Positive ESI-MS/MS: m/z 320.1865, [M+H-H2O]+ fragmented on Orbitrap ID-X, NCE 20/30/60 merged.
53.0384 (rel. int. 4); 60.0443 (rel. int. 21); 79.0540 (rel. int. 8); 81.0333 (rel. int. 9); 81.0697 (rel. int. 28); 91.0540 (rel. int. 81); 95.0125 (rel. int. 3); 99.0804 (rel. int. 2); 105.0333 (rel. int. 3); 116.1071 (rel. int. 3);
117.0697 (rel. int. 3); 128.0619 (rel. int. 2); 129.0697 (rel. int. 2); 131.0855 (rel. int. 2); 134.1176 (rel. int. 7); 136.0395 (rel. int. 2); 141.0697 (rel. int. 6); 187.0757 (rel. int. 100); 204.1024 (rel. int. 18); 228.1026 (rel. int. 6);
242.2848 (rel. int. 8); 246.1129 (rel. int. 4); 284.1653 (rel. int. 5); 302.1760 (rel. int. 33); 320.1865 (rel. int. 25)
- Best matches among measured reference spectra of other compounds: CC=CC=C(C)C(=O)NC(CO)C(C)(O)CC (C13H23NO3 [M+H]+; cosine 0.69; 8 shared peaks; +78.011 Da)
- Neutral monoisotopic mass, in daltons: 337.1889
- MolecularFormula: C18H27NO5
- Major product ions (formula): 302.1760 C18H24NO3+, 187.0757 C12H11O2+, 91.0540 C7H7+, 81.0697 C6H9+, 60.0443 C2H6NO+
- Neutral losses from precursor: H2O (water) to 302.1760
- Deduced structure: CC(C)(O)CC(CO)NC(=O)CC(O)CC(=O)Cc1ccccc1
